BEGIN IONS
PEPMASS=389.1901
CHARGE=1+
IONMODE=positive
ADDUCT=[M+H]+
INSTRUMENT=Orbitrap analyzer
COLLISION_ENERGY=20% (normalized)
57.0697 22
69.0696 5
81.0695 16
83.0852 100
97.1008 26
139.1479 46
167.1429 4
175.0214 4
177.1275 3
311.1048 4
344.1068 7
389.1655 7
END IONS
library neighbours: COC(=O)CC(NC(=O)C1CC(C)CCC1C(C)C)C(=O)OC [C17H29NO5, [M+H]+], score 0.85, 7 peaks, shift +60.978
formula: C21H28N2O3S
fragments: 139.1479 C10H19+, 97.1008 C7H13+, 83.0852 C6H11+, 81.0695 C6H9+, 57.0697 C4H9+
smiles: CCCCC1CCC(C(=O)NNS(=O)(=O)c2ccc3ccccc3c2)CC1
name: 4-butyl-N'-naphthalen-2-ylsulfonylcyclohexane-1-carbohydrazide
